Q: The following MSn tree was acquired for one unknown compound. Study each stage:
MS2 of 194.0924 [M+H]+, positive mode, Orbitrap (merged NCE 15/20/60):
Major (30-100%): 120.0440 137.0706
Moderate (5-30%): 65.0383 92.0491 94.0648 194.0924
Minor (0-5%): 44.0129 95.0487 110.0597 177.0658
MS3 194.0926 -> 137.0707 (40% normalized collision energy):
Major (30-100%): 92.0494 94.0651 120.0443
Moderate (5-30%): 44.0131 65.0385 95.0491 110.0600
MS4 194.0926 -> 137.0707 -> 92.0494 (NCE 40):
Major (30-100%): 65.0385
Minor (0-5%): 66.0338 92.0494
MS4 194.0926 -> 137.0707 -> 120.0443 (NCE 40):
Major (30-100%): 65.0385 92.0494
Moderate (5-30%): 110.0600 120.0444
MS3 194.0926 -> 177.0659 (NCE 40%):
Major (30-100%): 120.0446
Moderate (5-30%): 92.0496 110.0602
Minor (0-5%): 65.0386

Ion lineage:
C9H12N3O2+ -(C2H3NO)-> C7H9N2O+ -(CH3NO)-> C6H6N+
C9H12N3O2+ -(C2H3NO)-> C7H9N2O+ -(H3N)-> C7H6NO+
C9H12N3O2+ -(H3N)-> C9H9N2O2+
Question: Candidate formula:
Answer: C9H11N3O2
Question: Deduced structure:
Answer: NCC(=O)Nc1ccc(C(N)=O)cc1
Question: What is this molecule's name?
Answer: 4-(2-aminoacetamido)benzamide
